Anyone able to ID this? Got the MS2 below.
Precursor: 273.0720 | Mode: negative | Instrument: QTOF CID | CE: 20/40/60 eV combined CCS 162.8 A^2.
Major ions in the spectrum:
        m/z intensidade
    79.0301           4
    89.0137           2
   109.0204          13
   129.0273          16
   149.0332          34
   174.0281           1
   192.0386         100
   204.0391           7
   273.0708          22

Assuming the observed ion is [M-H]-, M is 273.0720 + 1.0073 = 274.0793 Da.
Elemental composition C9H9F3N6O (+1.0 ppm, RDBE 7), picked from 41 formulas within 10 ppm.
Subformula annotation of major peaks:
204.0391 C7H5F3N3O-, loss of C2H3N3
192.0386 C6H5F3N3O-, loss of C3H3N3
149.0332 C5H4F3N2-, loss of C4H4N4O
129.0273 C5H3F2N2-, loss of C4H5FN4O
109.0204 C5H2FN2-, loss of C4H6F2N4O
79.0301 C4H3N2-, loss of C5H5F3N4O
Here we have 4-methyl-N-[(1H-1,2,3-triazol-4-yl)methyl]-3-(trifluoromethyl)-1H-pyrazole-5-carboxamide, C9H9F3N6O, whose SMILES is Cc1c(C(F)(F)F)n[nH]c1C(=O)NCc1c[nH]nn1.
